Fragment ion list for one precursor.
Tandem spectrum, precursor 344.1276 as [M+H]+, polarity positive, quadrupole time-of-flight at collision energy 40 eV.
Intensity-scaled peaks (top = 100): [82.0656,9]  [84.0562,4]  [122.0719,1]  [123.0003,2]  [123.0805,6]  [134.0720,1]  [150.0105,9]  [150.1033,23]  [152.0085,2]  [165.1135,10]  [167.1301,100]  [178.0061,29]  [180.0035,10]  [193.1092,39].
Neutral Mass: 343.1200
Precursor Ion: C17H19ClN5O+
Fragments: 193.1092 C9H13N4O+, 178.0061 C9H5ClNO+, 167.1301 C8H15N4+, 165.1135 C8H13N4+, 150.1033 C8H12N3+, 150.0105 C8H5ClN+, 84.0562 C3H6N3+, 82.0656 C5H8N+
Formula: C17H18ClN5O
Rdbe: 11
Groups: amide, benzene ring, indole, piperidine, aryl chloride
Smiles: N1(C(=O)c2[nH]c3ccccc3c2Cl)CCC(c2nncn2C)CC1
